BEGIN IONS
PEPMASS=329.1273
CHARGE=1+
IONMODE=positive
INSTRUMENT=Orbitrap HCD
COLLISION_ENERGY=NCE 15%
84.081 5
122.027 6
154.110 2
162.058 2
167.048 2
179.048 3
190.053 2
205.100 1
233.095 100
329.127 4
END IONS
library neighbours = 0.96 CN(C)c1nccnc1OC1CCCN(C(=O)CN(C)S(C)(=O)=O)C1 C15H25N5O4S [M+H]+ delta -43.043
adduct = [M+H]+
candidate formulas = C11H22F2N4OS2 (-0.9 ppm), C13H20N4O4S (-1.5 ppm), C13H26ClO5P (-1.9 ppm); 28 CHNOPSFCl formulas within 5 ppm
formula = C13H20N4O4S
fragments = 233.095 C9H17N2O3S+; 122.027 C3H8NO2S+; 84.081 C5H10N+
smiles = CN(CC(=O)N1CCCC(Oc2cccnn2)C1)S(C)(=O)=O
